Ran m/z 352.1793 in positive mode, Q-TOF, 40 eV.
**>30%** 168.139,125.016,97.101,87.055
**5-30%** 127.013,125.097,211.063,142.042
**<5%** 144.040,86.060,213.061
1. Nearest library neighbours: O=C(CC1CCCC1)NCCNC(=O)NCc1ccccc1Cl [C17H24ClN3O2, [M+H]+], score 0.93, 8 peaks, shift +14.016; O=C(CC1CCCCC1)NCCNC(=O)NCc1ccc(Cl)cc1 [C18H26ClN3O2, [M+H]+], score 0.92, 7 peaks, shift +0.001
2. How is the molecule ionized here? [M+H]+
3. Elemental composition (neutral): C18H26ClN3O2
4. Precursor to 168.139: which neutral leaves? C8H9ClN2O
5. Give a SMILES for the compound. O=C(CC1CCCCC1)NCCNC(=O)NCc1ccccc1Cl
